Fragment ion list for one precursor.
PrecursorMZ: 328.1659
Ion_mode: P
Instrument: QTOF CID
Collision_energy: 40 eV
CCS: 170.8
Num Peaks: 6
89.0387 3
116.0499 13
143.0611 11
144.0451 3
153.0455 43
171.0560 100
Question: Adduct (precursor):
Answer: [M+H]+
Question: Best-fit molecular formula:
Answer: C18H21N3O3
Question: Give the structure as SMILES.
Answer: O=C(c1ccccc1-c1cn[nH]c1)N1CCOC(C2CCCO2)C1
Question: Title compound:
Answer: 2-(oxolan-2-yl)-4-[2-(1H-pyrazol-4-yl)benzoyl]morpholine
